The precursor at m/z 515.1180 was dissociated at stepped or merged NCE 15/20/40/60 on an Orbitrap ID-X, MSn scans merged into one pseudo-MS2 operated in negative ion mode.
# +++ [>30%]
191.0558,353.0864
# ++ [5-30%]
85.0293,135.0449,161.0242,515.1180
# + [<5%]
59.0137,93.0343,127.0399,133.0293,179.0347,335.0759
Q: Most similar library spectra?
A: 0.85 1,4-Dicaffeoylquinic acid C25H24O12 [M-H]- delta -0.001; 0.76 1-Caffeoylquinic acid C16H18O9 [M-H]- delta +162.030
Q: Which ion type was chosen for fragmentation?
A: [M-H]-
Q: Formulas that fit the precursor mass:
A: C16H22F5N8O2PS (+1.7 ppm), C25H24O12 (-2.9 ppm), C21H29ClN4O5S2 (-2.9 ppm); 284 CHNOPSFCl formulas within 5 ppm
Q: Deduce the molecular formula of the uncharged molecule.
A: C25H24O12
Q: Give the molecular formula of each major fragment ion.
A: 353.0864 C16H17O9-; 191.0558 C7H11O6-; 161.0242 C9H5O3-; 135.0449 C8H7O2-; 85.0293 C4H5O2-
Q: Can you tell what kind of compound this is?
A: Organooxygen compounds / Alcohols and polyols
Q: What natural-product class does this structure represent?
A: Shikimates and Phenylpropanoids / Phenylpropanoids (C6-C3)
Q: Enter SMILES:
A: O=C(O)C1(OC(=O)C=Cc2ccc(O)c(O)c2)CC(O)C(O)C(OC(=O)C=Cc2ccc(O)c(O)c2)C1
Q: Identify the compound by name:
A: Cynarin
Q: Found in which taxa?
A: Echinacea angustifolia, Cynara cardunculus, Echinacea purpurea, among others
